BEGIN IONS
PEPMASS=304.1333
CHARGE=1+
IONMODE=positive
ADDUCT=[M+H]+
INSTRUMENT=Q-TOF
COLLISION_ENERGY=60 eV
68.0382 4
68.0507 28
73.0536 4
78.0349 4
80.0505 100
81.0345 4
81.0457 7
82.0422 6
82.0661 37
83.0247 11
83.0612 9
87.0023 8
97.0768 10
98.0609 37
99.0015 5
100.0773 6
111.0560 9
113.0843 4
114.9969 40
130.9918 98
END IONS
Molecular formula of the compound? C12H21N3O4S. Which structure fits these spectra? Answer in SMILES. CCn1nccc1S(=O)(=O)N1CC(OC)CC1COC.
